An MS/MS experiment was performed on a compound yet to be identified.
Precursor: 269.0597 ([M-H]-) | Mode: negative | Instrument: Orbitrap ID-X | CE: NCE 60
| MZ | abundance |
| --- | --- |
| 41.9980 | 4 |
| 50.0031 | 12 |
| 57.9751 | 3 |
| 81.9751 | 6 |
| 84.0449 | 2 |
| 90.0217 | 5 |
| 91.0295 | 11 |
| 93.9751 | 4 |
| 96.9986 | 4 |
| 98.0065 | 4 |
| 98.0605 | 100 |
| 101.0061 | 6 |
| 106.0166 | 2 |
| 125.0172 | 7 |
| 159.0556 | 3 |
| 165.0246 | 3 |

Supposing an [M-H]- ion, M works out to 269.0597 + 1.0073 = 270.0670 Da.
Considering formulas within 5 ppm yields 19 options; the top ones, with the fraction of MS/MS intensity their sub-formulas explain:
C9H16F2N2OS2 -0.9 ppm, 84%
C6H15ClN6O2S +1.5 ppm, 86%
C11H14N2O4S -1.7 ppm, 100%
C11H14N2O4S (-1.7 ppm, RDBE 6) gives the best fit to the product ions.
Interpretation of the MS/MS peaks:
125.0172 C5H5N2S-, loss of C6H8O4
98.0605 C5H8NO-, loss of C6H5NO3S
98.0065 C4H4NS-, loss of C7H9NO4
96.9986 C4H3NS-, loss of C7H10NO4
93.9751 C4NS-, loss of C7H13NO4
81.9751 C3NS-, loss of C8H13NO4
50.0031 C3N-, loss of C8H13NO4S
41.9980 CNO-, loss of C10H13NO3S; cyanate
Candidate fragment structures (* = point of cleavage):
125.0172 *c1nscc1CN(*)C
98.0605 *N(C)C(=O)C1(*)CC1
98.0065 *Cc1csnc1*
96.9986 *Cc1csnc1*
Formula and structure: C11H14N2O4S; COc1nscc1CN(C)C(=O)C1(C(=O)O)CC1
